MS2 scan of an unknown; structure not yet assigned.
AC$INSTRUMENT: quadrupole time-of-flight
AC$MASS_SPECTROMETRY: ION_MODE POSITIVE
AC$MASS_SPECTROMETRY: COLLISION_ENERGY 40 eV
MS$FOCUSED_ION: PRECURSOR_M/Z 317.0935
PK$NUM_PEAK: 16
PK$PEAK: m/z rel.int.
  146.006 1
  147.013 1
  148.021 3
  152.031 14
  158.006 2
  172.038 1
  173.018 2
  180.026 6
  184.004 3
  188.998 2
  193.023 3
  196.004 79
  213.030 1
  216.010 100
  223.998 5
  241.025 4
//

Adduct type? [M+H]+. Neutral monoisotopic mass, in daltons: 316.0857. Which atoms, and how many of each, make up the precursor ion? C14H16F3N2OS+. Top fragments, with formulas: 223.998 C10H4F2NOS+, 216.010 C9H5F3NS+, 152.031 C8H4F2N+. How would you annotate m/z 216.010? C9H5F3NS+. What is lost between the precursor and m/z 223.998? C4H12FN. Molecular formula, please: C14H15F3N2OS. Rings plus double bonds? 7. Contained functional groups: amide, nitrile, thioether, benzene ring, trifluoromethyl. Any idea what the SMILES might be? CC(C)(C)NC(=O)CSc1ccc(C#N)c(C(F)(F)F)c1.
